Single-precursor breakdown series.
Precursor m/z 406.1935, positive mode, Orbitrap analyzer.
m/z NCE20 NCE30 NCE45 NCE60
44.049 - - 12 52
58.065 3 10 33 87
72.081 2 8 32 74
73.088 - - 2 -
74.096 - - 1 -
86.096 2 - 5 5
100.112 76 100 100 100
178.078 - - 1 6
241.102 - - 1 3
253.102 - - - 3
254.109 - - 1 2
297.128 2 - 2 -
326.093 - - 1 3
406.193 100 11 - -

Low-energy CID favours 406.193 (C26H29ClNO+), whereas high-energy CID favours 100.112 (C6H14N+).
Q: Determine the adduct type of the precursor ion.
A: [M+H]+
Q: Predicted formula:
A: C26H28ClNO
Q: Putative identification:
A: Enclomiphene
Q: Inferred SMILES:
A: CCN(CC)CCOc1ccc(C(=C(Cl)c2ccccc2)c2ccccc2)cc1
